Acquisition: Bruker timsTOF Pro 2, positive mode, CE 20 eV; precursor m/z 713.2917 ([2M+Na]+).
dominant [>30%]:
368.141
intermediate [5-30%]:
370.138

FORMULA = C18H23N3O2S
PRECURSOR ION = C36H46N6NaO4S2+
